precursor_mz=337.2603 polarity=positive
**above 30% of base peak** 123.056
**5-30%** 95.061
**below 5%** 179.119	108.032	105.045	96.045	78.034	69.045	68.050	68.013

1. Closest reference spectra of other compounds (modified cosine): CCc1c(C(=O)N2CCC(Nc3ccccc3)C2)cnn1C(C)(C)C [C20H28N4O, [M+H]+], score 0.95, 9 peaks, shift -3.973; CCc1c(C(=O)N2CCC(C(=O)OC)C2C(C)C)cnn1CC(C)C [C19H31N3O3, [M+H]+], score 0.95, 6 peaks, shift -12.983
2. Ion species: [M+H]+
3. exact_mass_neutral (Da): 336.2525
4. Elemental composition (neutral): C18H32N4O2
5. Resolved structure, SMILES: C(C)(C)Cn1ncc(C(=O)N2CC(C)N(CCO)C(C)C2)c1CC
6. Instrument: Bruker timsTOF Pro 2
7. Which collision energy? 60 eV
8. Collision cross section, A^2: 190.3
